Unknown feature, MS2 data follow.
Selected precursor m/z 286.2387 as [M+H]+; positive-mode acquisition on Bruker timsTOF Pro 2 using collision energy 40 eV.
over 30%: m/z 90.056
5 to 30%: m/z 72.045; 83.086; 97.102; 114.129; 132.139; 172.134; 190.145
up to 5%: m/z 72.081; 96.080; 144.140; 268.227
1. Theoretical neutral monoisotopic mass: 285.2304
2. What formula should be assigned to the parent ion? C16H32NO3+
3. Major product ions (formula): 190.145 C9H20NO3+, 172.134 C9H18NO2+, 132.139 C7H18NO+, 114.129 C7H16N+, 97.102 C7H13+, 90.056 C3H8NO2+, 83.086 C6H11+, 72.045 C3H6NO+
4. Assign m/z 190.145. C9H20NO3+
5. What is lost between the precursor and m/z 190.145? C7H12
6. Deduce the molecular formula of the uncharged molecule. C16H31NO3
7. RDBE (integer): 2
8. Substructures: amide, alcohol
9. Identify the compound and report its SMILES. CC(C)CC(CO)N(C)C(=O)COC1CCCC(C)C1
